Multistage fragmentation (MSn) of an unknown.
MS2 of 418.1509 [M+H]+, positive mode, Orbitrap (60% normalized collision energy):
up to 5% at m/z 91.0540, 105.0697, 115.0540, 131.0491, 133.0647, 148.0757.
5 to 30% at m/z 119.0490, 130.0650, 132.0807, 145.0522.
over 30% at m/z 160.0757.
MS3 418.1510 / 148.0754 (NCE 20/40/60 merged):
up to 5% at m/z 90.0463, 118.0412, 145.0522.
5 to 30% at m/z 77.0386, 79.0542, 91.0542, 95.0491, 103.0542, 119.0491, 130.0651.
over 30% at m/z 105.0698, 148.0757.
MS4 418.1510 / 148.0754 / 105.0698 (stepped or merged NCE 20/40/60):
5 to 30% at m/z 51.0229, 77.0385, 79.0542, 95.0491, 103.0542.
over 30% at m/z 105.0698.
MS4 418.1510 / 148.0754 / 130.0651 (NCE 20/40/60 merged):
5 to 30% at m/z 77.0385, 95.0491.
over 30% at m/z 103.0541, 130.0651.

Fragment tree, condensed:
C22H20N5O4+, minus C13H10N4O3 gives C9H10NO+, minus CHNO gives C8H9+
C22H20N5O4+, minus C13H10N4O3 gives C9H10NO+, minus H2O gives C9H8N+
Q: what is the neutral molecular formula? C22H19N5O4. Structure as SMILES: CC1(c2cccc(-c3noc(CN4CCc5ccccc5C4=O)n3)c2)NC(=O)NC1=O.
